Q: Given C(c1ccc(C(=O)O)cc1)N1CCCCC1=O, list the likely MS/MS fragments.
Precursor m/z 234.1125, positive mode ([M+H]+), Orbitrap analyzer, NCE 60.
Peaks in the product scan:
S [above 30% of base peak]:
107.0487 [C7H7O+]
M [5-30%]:
135.0437 [C8H7O2+] 95.0488 [C6H7O+]
W [below 5%]:
79.0538 [C6H7+] 84.0804 [C5H10N+]
